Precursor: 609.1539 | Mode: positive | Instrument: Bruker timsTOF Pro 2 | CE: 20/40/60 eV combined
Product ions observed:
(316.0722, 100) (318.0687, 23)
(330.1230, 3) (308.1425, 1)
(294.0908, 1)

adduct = [2M+Na]+
formula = C15H16ClNO3
